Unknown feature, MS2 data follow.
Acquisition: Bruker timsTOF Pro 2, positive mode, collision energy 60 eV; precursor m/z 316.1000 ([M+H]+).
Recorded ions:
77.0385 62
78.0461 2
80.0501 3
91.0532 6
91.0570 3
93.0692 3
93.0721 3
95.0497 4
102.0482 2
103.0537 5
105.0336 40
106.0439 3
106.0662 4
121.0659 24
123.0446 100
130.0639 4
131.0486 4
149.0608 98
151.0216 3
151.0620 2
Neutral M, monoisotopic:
315.0929
Exercise: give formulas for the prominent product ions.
149.0608 C9H9O2+, 123.0446 C7H7O2+, 121.0659 C8H9O+, 105.0336 C7H5O+, 103.0537 C8H7+, 95.0497 C6H7O+, 91.0532 C7H7+, 77.0385 C6H5+
State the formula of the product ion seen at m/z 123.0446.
C7H7O2+
Which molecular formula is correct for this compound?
C17H17NO3S
Q: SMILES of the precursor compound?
CSc1ccccc1C(=O)NCc1ccc2c(c1)OCCO2
